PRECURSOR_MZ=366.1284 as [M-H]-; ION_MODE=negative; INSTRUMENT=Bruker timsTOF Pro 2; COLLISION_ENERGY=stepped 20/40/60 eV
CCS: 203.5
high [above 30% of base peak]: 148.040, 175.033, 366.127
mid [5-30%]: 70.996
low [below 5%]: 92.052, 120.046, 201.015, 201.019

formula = C20H21N3O2S
smiles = CCCOc1ccc(NC(=O)Cc2csc(-c3cccnc3)n2)c(C)c1
